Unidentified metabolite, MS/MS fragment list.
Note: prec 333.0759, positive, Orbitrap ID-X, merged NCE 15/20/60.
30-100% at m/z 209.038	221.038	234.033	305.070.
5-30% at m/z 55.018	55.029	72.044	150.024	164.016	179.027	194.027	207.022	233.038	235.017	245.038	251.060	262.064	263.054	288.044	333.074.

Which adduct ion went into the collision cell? [M+H]+. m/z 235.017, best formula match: C10H7N2O3S+. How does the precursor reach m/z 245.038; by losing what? CH4N4O. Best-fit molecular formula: C13H12N6O3S. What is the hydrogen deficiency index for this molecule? 11. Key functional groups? ester, amide, methoxy, benzene ring, thiazole. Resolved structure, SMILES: n1(CCC(=O)Nc2nc3ccc(C(=O)OC)cc3s2)cnnn1.
